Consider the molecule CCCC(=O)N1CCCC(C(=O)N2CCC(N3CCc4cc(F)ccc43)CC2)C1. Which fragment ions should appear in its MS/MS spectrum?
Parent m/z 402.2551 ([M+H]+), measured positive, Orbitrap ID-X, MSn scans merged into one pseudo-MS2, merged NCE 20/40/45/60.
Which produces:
84.081 100
112.076 75
154.123 27
182.118 30
195.149 7
265.192 11
332.214 7
402.255 46
